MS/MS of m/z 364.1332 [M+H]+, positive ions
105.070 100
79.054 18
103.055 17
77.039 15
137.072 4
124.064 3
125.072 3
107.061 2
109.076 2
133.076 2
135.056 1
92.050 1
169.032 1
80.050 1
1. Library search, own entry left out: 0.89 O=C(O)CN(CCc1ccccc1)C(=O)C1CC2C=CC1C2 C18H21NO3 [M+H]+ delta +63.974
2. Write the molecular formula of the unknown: C17H21N3O4S
3. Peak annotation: 137.072 C7H9N2O+; 105.070 C8H9+; 103.055 C8H7+; 77.039 C6H5+
4. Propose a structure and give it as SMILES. Cc1ccc(NC(=O)CN(C)S(=O)(=O)c2ccc(C)c(C)c2)c(O)n1
5. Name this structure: N-(2-hydroxy-6-methylpyridin-3-yl)-2-(N-methyl-3,4-dimethylbenzenesulfonamido)acetamide
6. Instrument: Bruker timsTOF Pro 2
7. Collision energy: 60 eV
8. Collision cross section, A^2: 189.0
